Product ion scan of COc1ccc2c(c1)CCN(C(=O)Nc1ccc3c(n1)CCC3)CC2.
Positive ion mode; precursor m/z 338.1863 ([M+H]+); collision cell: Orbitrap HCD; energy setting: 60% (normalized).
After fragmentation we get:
m/z = 91.0540 117.0698 118.0649 119.0853 136.0755 146.0726 149.0960 161.0710 178.1229
RelativeIntensity = 10 2 2 5 54 4 28 100 5
ann = [C7H7+] [C9H9+] [C8H8N+] [C9H11+] - [C10H10O+] [C10H13O+] [C9H9N2O+] [C11H16NO+]
